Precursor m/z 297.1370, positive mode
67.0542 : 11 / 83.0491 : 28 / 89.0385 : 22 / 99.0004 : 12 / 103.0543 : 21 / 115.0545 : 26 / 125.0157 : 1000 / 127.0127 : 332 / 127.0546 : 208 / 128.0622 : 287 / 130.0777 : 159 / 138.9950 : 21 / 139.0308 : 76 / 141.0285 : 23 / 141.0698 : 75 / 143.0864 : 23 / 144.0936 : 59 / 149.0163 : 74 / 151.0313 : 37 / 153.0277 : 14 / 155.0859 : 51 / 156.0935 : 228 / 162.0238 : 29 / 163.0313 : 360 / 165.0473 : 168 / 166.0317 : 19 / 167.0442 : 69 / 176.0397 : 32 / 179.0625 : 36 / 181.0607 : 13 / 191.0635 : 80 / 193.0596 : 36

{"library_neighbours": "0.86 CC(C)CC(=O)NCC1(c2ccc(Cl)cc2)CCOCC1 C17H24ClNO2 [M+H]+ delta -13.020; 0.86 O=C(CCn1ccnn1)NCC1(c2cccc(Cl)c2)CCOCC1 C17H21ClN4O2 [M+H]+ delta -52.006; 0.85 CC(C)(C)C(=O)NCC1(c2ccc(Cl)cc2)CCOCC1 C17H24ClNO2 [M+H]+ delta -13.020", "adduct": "[M+H]+", "neutral_mass": "296.1292", "formula": "C15H21ClN2O2", "precursor_ion": "C15H22ClN2O2+", "fragments": "163.0313 C10H8Cl+; 156.0935 C12H12+; 128.0622 C10H8+; 127.0546 C10H7+; 125.0157 C7H6Cl+", "rdbe": "6", "smiles": "c1ccc(Cl)cc1C1(CNC(=O)NCC)CCOCC1", "name": "1-{[4-(3-chlorophenyl)oxan-4-yl]methyl}-3-ethylurea", "instrument": "Bruker timsTOF Pro 2", "collision_energy": "40 eV", "ccs": "168.2"}
